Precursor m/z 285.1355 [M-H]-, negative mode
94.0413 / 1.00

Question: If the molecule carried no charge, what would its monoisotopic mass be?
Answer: 286.1430
Question: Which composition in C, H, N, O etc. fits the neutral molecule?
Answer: C15H18N4O2
Question: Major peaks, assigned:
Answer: 94.0413 C4H4N3-
Question: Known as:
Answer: 1-(4-hydroxy-1-phenylbutyl)-3-(pyridazin-4-yl)urea
Question: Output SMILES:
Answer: O=C(Nc1ccnnc1)NC(CCCO)c1ccccc1
Question: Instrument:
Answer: Bruker timsTOF Pro 2
Question: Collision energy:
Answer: 20 eV
Question: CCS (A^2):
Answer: 172.6
